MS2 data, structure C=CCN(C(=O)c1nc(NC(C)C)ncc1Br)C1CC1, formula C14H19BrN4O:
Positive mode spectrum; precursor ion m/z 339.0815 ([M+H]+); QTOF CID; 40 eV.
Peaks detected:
133.064 11
144.941 16
171.951 100
173.967 7
199.946 2
199.982 2
201.998 3
210.974 7
211.982 15
239.978 2
CCS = 170.7
